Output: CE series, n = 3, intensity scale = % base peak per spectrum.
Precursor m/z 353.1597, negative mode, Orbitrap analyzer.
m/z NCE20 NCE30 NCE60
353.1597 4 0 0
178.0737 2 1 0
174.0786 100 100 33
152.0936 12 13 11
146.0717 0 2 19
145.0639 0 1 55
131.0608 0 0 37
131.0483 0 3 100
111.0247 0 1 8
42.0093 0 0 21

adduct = [M-H]-
fragments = 174.0786 C8H8N5-, 152.0936 C6H10N5-, 131.0608 C8H7N2-
formula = C15H18N10O
smiles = C1CC(NC(=O)Nc2cccc(-n3nnnc3C)c2)CCn2nnnc21
